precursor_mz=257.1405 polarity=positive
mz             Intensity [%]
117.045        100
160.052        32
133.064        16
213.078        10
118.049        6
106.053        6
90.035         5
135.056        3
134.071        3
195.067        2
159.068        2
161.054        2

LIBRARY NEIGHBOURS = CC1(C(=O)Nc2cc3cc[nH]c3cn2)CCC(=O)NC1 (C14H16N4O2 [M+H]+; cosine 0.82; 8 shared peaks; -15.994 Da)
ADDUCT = [M+H]+
NEUTRAL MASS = 256.1324
CANDIDATE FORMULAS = C14H16N4O (+3.2 ppm), C10H22ClFN2O2 (-8.4 ppm), C11H20N4OS (-10.0 ppm); 15 CHNOPSFCl formulas within 10 ppm
FORMULA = C14H16N4O
SMILES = CCC(C#N)(CC)C(=O)Nc1cc2cc[nH]c2cn1
INSTRUMENT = Bruker timsTOF Pro 2
COLLISION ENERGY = 40 eV
CCS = 163.4
